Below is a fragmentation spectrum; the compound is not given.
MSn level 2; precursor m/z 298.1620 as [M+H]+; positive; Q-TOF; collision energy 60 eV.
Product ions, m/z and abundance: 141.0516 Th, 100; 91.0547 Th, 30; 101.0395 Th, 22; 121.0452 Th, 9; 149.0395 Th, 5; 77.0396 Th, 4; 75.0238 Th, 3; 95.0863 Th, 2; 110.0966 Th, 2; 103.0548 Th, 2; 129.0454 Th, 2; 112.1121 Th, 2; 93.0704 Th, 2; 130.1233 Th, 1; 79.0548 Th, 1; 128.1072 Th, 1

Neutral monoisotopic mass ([M+H]+): 298.1620 - 1.0073 = 297.1547 Da
Taking C16H21F2NO2 from the 20 candidates at 10 ppm (+2.3 ppm error, RDBE 6).
Fragment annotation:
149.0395 C9H6FO+, loss of C7H16FNO
141.0516 C8H7F2+, loss of C8H15NO2
121.0452 C8H6F+, loss of C8H16FNO2
91.0547 C7H7+, loss of C9H15F2NO2; benzyl/tropylium
Substructures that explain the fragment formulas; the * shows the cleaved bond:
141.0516 *Cc1cccc(C(F)F)c1
91.0547 *Cc1cccc(*)c1
Match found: C16H21F2NO2 / CC1CC(CO)CCN1C(=O)Cc1cccc(C(F)F)c1
